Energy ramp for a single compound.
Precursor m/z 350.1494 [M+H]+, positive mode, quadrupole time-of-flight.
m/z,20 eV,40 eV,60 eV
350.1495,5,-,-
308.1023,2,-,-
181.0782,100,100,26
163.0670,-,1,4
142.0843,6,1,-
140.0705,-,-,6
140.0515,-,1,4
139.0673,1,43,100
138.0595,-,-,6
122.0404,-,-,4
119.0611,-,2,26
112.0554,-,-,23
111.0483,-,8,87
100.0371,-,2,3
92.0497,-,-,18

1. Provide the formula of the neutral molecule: C15H19F4N3O2
2. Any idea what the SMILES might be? CC(=O)Nc1ccc(F)c(NCC(=O)N(CC(F)(F)F)C(C)C)c1
